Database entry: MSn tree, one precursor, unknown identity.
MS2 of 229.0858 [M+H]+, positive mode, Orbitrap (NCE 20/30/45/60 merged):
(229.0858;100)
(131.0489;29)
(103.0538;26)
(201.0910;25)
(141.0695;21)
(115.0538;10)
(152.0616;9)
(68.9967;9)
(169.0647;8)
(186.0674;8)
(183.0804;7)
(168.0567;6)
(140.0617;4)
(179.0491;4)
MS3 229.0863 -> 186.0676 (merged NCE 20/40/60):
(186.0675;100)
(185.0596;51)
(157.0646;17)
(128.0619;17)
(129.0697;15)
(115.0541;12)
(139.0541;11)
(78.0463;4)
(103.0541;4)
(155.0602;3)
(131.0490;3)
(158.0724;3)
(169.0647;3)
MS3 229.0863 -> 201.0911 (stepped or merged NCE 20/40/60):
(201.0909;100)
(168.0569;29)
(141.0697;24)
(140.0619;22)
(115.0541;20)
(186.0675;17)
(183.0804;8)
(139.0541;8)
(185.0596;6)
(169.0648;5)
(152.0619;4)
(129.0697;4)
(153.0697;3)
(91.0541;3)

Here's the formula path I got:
C14H13O3+ -(C2H3O)-> C12H10O2+
C14H13O3+ -(CO)-> C13H13O2+
{"formula": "C14H12O3", "class": "Kavalactones", "name": "Desmethoxyyangonin", "smiles": "COc1cc(C=Cc2ccccc2)oc(=O)c1"}
